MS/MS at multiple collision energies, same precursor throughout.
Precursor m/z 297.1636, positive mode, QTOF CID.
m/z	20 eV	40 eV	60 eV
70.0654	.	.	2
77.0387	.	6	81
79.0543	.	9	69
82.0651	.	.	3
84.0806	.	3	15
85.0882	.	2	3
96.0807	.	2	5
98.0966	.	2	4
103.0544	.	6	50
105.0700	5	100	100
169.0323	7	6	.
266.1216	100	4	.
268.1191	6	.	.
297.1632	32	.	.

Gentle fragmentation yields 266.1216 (C14H20NO2S+) as the main ion, while stronger fragmentation makes 105.0700 (C8H9+) the main ion.
1. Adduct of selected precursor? [M+H]+
2. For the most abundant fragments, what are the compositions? 266.1216 C14H20NO2S+, 105.0700 C8H9+, 103.0544 C8H7+, 84.0806 C5H10N+, 79.0543 C6H7+, 77.0387 C6H5+
3. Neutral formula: C15H24N2O2S
4. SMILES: CNCC1CCN(S(=O)(=O)c2ccc(C)cc2C)CC1
5. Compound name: {[1-(2,4-dimethylbenzenesulfonyl)piperidin-4-yl]methyl}(methyl)amine
